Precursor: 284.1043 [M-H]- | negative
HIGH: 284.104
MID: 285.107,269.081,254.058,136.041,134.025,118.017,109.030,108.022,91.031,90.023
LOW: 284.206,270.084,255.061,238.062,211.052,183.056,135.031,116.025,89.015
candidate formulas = C15H15N3O3 (+0.8 ppm), C10H18F3N3OS (-2.4 ppm), C12H16FN3O4 (-3.2 ppm), C10H24ClN3S2 (+5.5 ppm); 29 CHNOPSFCl formulas within 10 ppm
formula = C15H15N3O3
fragments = 254.058 C13H8N3O3-, 91.031 C5H3N2-, 90.023 C5H2N2-
smiles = COc1ccc(OC)c(CNC(=O)c2cc(C#N)c[nH]2)c1
instrument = Bruker timsTOF Pro 2
collision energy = 20/40/60 eV combined
ccs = 169.3
